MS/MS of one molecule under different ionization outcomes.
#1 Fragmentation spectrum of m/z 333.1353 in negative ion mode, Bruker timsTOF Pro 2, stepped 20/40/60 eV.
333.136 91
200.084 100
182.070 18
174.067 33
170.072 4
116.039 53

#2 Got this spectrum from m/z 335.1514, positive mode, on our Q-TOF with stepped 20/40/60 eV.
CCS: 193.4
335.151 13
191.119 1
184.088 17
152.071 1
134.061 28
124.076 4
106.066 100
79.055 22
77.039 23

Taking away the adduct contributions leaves 334.1426 from 333.1353 as [M-H]-; 334.1441 from 335.1514 as [M+H]+.
1. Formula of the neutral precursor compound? C19H18N4O2
2. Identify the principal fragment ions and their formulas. from the [M-H]- precursor, 200.084 C11H10N3O-; 182.070 C11H8N3-; 174.067 C9H8N3O-; 170.072 C10H8N3-; 116.039 C7H4N2-
3. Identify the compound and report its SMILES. Cc1ccc(-c2nc(-c3ccc(C(=O)NC4CC4)cc3)no2)nc1C
